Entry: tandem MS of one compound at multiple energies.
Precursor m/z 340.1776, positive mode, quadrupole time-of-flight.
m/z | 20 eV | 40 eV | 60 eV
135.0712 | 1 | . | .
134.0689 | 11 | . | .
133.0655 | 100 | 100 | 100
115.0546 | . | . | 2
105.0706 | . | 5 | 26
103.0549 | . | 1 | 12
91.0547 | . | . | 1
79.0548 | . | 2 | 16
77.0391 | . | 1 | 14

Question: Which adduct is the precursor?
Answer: [M+H]+
Question: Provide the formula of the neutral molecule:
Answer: C18H21N5O2
Question: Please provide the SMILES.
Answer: Nc1nccnc1C(=O)N1CCN(Cc2ccc3c(c2)CCO3)CC1
Question: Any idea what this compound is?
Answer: 3-{4-[(2,3-dihydro-1-benzofuran-5-yl)methyl]piperazine-1-carbonyl}pyrazin-2-amine
